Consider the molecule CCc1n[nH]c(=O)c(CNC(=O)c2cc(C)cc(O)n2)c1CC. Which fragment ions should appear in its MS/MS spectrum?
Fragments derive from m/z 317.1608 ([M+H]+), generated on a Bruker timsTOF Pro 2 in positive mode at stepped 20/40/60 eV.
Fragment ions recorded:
317.161 96 C16H21N4O3+
299.150 8 C16H19N4O2+
165.103 100 C9H13N2O+
153.066 18 C7H9N2O2+
137.108 39 C8H13N2+
136.040 13 C7H6NO2+
109.077 13 C6H9N2+
108.045 42 C6H6NO+
